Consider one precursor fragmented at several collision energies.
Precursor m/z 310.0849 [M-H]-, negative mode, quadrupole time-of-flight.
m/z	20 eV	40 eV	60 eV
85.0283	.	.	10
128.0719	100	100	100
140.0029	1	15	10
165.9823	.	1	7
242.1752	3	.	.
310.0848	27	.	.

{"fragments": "140.0029 C7H5ClO-; 128.0719 C6H10NO2-; 85.0283 C4H5O2-", "formula": "C15H18ClNO4", "smiles": "COc1ccc(Cl)cc1CC(=O)N1CCC(C)(C(=O)O)C1"}
